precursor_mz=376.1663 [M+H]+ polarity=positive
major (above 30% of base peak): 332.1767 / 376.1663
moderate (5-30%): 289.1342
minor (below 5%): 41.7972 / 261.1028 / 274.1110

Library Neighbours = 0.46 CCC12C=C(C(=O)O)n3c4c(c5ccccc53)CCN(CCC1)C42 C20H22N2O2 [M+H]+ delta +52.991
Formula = C19H22FN3O4
Neutral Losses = CO2 (carbon dioxide) to 332.1767
Name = Gatifloxacin
Smiles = COc1c(N2CCNC(C)C2)c(F)cc2c(=O)c(C(=O)O)cn(C3CC3)c12
Instrument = Orbitrap ID-X
Collision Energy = 20% (normalized)
